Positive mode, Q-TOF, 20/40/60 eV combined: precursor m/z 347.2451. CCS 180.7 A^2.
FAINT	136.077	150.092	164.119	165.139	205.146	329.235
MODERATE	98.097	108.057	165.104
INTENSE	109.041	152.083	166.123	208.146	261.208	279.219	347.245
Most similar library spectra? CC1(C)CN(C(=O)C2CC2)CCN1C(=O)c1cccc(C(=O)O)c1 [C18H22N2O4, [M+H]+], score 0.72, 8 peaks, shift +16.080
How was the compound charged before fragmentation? [M+H]+
Mass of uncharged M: 346.2369
Molecular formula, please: C19H30N4O2
Does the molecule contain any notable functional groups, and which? amide; piperazine; pyrazole
Propose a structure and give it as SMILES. CCC(C)n1nc(C(=O)N2CCN(C(=O)C3CC3)CC2(C)C)cc1C
State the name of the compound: 1-[1-(butan-2-yl)-5-methyl-1H-pyrazole-3-carbonyl]-4-cyclopropanecarbonyl-2,2-dimethylpiperazine
